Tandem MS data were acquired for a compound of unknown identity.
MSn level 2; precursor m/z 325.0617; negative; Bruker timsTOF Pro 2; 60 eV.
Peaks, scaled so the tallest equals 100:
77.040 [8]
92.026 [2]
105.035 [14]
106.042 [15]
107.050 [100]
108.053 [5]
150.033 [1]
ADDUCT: [M-H]-
FORMULA: C12H14N4O5S
SMILES: Cc1cc(C(=O)O)c(O)c(S(=O)(=O)Nc2nnn(C)c2C)c1
